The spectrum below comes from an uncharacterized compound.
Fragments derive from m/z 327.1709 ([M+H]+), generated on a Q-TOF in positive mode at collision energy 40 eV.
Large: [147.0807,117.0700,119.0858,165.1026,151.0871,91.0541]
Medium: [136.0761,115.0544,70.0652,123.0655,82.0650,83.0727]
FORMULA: C19H22N2O3
GROUPS: amide; benzene ring; pyrrolidine
SMILES: Cc1cc(C2CCCN2C(=O)COc2ccc3c(c2)CCC3)no1
